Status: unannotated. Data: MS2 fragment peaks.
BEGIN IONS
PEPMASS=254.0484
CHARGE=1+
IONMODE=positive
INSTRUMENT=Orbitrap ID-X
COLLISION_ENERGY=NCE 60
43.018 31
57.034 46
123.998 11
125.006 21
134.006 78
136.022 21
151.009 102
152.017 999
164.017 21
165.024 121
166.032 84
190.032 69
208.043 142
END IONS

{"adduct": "[M+H]+", "formula": "C11H11NO4S", "smiles": "CC(O)(Cn1ccc2sccc2c1=O)C(=O)O"}
